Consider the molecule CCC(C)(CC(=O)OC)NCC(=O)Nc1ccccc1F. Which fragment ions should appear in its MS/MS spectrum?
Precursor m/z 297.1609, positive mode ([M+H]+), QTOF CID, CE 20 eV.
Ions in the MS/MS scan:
69.0703  5.4;
87.0806  2.8;
97.0649  3.6;
112.0559  42.6;
129.0917  7.0;
141.0828  2.2;
158.1183  5.4;
169.0777  100.0;
223.1248  28.0;
297.1614  16.4
